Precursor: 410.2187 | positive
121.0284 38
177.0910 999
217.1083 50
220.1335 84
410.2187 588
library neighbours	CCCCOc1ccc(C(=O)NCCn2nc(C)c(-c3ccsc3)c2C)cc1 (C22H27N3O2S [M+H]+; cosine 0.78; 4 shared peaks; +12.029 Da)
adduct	[M+H]+
formula	C22H27N5O3
fragments	220.1335 C13H18NO2+; 217.1083 C11H13N4O+; 177.0910 C11H13O2+; 121.0284 C7H5O2+
smiles	n1(CCNC(=O)c2ccc(OCCCC)cc2)nc(-n2nc(C)cc2C)ccc1=O
instrument	Orbitrap ID-X
collision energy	NCE 20%
